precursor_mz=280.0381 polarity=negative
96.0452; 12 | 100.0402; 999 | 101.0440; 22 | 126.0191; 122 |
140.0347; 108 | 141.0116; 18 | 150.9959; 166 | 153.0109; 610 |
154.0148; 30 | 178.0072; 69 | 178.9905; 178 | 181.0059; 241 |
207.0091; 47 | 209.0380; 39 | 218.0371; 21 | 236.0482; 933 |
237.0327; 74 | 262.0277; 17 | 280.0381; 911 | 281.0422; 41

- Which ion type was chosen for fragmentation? [M-H]-
- Which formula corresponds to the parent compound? C13H12ClNO4
- Any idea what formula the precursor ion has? C13H11ClNO4-
- Product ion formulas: 236.0482 C12H11ClNO2-; 181.0059 C9H6ClO2-; 178.9905 C9H4ClO2-; 153.0109 C8H6ClO-; 100.0402 C4H6NO2-
- Identify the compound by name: 1-(5-chloro-2,3-dihydro-1-benzofuran-2-amido)cyclopropane-1-carboxylic acid
- Please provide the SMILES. O=C(NC1(C(=O)O)CC1)C1Cc2cc(Cl)ccc2O1
- Instrument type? Bruker timsTOF Pro 2
- CE: 20 eV
- CCS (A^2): 231.3
